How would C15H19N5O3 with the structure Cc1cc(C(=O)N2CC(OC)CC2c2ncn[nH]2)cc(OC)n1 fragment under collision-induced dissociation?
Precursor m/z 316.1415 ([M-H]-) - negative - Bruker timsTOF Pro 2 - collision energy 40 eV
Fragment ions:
strong (>30%): 106.041 107.037 118.041 132.033 133.053
medium (5-30%): 94.041 108.046 108.056 117.046 122.061 123.041 138.056 138.067 147.056 150.068 161.036 165.067 211.095 267.103 268.081
CCS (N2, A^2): 182.3
